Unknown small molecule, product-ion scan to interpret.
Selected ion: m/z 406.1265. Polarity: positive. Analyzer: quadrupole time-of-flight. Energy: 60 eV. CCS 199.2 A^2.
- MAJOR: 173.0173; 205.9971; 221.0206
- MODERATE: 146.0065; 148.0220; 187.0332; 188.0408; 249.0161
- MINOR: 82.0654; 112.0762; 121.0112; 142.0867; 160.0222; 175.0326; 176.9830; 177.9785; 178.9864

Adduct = [M+H]+
Precursor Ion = C19H24N3O3S2+
Formula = C19H23N3O3S2
Rdbe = 10
Groups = ester, amide, thioether, piperidine, thiophene, pyrimidine
Smiles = CCOC(=O)C1CCN(C(=O)CSc2ncnc3sc4c(c23)CCC4)CC1
